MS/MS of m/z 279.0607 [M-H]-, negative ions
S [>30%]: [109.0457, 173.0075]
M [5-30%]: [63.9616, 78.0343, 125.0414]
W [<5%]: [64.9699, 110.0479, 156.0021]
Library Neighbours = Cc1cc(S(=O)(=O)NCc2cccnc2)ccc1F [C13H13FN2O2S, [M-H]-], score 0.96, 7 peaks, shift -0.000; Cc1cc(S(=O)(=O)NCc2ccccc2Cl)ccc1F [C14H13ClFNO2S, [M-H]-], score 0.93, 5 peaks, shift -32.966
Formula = C13H13FN2O2S
Fragments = 173.0075 C7H6FO2S-; 109.0457 C7H6F-; 78.0343 C5H4N-; 64.9699 HO2S-; 63.9616 O2S-
Groups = sulfonamide; benzene ring; pyridine; aryl fluoride
Smiles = Cc1cc(S(=O)(=O)NCc2ccncc2)ccc1F
Instrument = Bruker timsTOF Pro 2
Collision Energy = 40 eV
Ccs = 163.4
